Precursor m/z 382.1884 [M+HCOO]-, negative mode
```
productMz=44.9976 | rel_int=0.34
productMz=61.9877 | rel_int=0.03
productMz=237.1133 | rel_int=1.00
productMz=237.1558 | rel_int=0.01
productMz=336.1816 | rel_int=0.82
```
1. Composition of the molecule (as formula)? C19H23N5O
2. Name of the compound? N-BUTYL-2-{5,7-DIMETHYL-2-PHENYL-[1,2,4]TRIAZOLO[1,5-A]PYRIMIDIN-6-YL}ACETAMIDE
3. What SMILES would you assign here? CCCCNC(=O)Cc1c(C)nc2nc(-c3ccccc3)nn2c1C
4. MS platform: Orbitrap ID-X
5. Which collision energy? NCE 20%
